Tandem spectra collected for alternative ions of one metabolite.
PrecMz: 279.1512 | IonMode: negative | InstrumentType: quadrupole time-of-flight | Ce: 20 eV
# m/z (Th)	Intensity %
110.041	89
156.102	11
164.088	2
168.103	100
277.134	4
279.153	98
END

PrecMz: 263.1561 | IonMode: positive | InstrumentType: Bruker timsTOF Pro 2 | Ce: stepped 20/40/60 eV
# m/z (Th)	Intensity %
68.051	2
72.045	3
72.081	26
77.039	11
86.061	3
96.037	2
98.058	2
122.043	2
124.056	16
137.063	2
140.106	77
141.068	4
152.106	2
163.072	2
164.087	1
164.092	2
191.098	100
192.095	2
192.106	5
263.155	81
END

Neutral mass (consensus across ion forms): 280.1585 from 279.1512 as [M-H]-, 280.1594 from 263.1561 as [M+H-H2O]+
{"formula": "C15H21FN2O2", "fragments": "from the [M+H-H2O]+ precursor, 191.098 C11H12FN2+, 140.106 C8H14NO+, 124.056 C7H7FN+, 77.039 C6H5+, 72.081 C4H10N+", "smiles": "CC(C)(CO)NC(=O)C1CCN(c2ccccc2F)C1"}
